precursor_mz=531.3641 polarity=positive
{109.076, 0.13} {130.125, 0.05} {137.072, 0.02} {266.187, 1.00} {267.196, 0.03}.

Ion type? [2M+H]+. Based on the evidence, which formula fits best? C14H23N3O2. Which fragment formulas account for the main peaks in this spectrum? 266.187 C14H24N3O2+; 130.125 C7H16NO+; 109.076 C6H9N2+. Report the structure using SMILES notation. c1(C)n[nH]c(C)c1CC(=O)N1CCOC(C(C)C)C1. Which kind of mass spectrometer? Bruker timsTOF Pro 2. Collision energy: 20/40/60 eV combined. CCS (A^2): 248.1.
